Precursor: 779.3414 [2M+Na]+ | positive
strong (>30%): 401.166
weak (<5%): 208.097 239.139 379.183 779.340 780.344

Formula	C20H24F2N2O3
Groups	amide; imide; benzene ring; aryl fluoride
Smiles	CC(c1ccc(F)c(F)c1)N(C)C(=O)CCN1C(=O)C2CCCCC2C1=O
Name	N-[1-(3,4-difluorophenyl)ethyl]-3-(1,3-dioxo-octahydro-1H-isoindol-2-yl)-N-methylpropanamide
Instrument	Bruker timsTOF Pro 2
Collision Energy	stepped 20/40/60 eV
Ccs	265.8
